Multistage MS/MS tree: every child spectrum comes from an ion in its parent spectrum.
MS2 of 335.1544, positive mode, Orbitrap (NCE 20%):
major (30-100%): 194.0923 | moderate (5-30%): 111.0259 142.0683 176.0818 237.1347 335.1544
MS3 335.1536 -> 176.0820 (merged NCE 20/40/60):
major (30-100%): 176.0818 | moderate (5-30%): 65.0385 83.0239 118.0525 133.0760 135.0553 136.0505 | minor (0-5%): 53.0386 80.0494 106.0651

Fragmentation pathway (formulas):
C16H23N4O2S+ -(C7H13NOS)-> C9H10N3O+
{"adduct": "[M+H]+", "formula": "C16H22N4O2S", "smiles": "Cc1ccc(CN(C)C(=O)Nc2cc(C3CCCO3)nn2C)s1"}
